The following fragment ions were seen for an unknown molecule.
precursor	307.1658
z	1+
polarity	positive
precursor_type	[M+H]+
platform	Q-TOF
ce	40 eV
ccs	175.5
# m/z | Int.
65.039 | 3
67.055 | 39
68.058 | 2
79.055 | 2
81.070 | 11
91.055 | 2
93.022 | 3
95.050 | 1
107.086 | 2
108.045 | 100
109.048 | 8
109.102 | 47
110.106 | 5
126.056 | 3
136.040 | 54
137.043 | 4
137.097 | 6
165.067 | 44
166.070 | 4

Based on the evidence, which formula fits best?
C16H22N2O4
Which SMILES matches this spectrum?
COc1ccnc(C(=O)NCC(C(=O)O)C2CCCCC2)c1
